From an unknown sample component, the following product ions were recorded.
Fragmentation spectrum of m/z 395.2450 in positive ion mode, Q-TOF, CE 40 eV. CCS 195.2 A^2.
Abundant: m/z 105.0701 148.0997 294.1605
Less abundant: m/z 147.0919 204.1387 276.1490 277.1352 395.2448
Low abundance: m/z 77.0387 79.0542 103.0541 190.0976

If [M+H]+ is correct, the neutral compound is 395.2450 - 1.0073 = 394.2377 Da.
Accurate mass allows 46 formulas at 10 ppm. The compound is C23H30N4O2 (+2.1 ppm, 11 rings plus double bonds).
Peak-by-peak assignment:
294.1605 C18H20N3O+, loss of C5H11NO
277.1352 C18H17N2O+, loss of C5H14N2O
276.1490 C18H18N3+, loss of C5H13NO2
204.1387 C13H18NO+, loss of C10H13N3O
148.0997 C9H12N2+, loss of C14H19N2O2
147.0919 C9H11N2+, loss of C14H20N2O2
105.0701 C8H9+, loss of C15H22N4O2
Q: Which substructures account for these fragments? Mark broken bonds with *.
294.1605 *Cc1cccc(CNC(=O)c2cc(N3CCCC3)ccn2)c1
204.1387 *Cc1cccc(CN2CCOC(C)C2)c1
148.0997 *c1cc(N2CCCC2)ccn1
147.0919 *c1cc(N2CCCC2)ccn1
Match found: C23H30N4O2 / CC1CN(Cc2cccc(CNC(=O)c3cc(N4CCCC4)ccn3)c2)CCO1
